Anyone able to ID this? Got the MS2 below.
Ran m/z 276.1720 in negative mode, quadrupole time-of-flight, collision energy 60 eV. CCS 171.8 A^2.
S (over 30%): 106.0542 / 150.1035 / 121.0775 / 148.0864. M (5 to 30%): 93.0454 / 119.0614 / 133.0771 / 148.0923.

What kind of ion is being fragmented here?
[M-H]-
Suggest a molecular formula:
C15H23N3O2
Which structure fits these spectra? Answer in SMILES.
CC1OCCCC1C(=O)N1CCC(c2ncc[nH]2)CC1
